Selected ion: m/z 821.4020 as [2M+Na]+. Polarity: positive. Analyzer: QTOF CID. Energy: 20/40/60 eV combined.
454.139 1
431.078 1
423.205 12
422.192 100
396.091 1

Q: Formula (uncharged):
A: C24H25N5O
